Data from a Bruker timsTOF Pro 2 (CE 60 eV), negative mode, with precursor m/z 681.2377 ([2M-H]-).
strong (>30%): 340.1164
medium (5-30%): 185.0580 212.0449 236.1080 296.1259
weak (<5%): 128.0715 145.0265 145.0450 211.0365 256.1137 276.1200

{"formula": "C17H18F3NO3", "precursor_ion": "C34H35F6N2O6-", "groups": "carboxylic acid, amide, benzene ring, piperidine, trifluoromethyl", "smiles": "O=C(O)C1CCN(C(=O)C2CC2c2cccc(C(F)(F)F)c2)CC1"}
